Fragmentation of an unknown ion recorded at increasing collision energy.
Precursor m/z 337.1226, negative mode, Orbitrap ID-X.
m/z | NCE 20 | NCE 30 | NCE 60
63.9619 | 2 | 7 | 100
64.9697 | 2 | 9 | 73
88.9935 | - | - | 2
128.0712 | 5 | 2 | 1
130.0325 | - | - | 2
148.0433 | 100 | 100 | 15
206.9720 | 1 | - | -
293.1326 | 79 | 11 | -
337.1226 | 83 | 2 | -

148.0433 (C5H10NO2S-) is most intense at low collision energy but is overtaken by 63.9619 (O2S-) at high collision energy.
ADDUCT: [M-H]-
FORMULA: C16H22N2O4S
SMILES: c1(CN(C2CC2)S(=O)(=O)N2CCCC(C(=O)O)C2)ccccc1
